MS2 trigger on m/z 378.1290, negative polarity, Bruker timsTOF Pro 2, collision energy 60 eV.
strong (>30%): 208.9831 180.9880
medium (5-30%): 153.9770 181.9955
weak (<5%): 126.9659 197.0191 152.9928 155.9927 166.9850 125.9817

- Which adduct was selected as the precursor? [M-H]-
- Mass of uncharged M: 379.1366
- Parent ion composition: C18H21FN3O3S-
- What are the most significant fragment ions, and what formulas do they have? 208.9831 C8H2FN2O2S-; 181.9955 C7H3FN2OS-; 180.9880 C7H2FN2OS-
- Which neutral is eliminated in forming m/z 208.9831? C10H19NO
- What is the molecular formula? C18H22FN3O3S
- Predicted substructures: amide; methoxy; tertiary amine; benzene ring; morpholine; thiazole; aryl fluoride
- What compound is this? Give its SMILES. C1(N2CCOCC2C(=O)Nc2nc3c(OC)cc(F)cc3s2)CCCC1
